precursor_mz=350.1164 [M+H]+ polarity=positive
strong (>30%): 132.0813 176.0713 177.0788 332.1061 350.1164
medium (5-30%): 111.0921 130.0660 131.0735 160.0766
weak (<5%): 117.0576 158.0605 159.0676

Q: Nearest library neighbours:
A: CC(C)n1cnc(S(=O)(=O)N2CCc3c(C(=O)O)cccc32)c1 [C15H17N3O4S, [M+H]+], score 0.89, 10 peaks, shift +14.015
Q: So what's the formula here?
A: C16H19N3O4S
Q: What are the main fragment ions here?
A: 332.1061 C16H18N3O3S+, 177.0788 C10H11NO2+, 176.0713 C10H10NO2+, 132.0813 C9H10N+, 131.0735 C9H9N+
Q: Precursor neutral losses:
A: H2O (water) to 332.1061
Q: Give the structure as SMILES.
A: CCn1cc(S(=O)(=O)N2CCCc3c(C(=O)O)cccc32)nc1C
Q: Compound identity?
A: 1-[(1-ethyl-2-methyl-1H-imidazol-4-yl)sulfonyl]-1,2,3,4-tetrahydroquinoline-5-carboxylic acid
Q: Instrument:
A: Bruker timsTOF Pro 2
Q: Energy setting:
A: stepped 20/40/60 eV
Q: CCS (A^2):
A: 173.8
